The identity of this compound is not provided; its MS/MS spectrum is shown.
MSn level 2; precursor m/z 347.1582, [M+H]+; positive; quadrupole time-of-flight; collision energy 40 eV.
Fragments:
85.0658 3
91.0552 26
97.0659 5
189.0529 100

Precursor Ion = C16H22F3N2O3+
Formula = C16H21F3N2O3
Rdbe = 6
Name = 4-(aminomethyl)-N-{[2-(2,2,2-trifluoroethoxy)phenyl]methyl}oxane-4-carboxamide
Smiles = NCC1(C(=O)NCc2ccccc2OCC(F)(F)F)CCOCC1
